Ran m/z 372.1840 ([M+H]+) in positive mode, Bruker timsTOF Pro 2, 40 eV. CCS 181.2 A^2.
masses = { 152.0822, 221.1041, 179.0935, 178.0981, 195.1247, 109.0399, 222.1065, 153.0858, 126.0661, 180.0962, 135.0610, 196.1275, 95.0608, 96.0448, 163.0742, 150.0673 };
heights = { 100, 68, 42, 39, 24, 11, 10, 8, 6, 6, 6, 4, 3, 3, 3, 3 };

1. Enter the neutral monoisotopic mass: 371.1758
2. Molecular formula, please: C19H22FN5O2
3. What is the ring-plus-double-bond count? 11
4. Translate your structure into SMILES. C1(c2ccc(F)cc2)CC1NC(=O)N1CCN(c2nccc(OC)n2)CC1
5. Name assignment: N-[(1R,2S)-2-(4-fluorophenyl)cyclopropyl]-4-(4-methoxypyrimidin-2-yl)piperazine-1-carboxamide
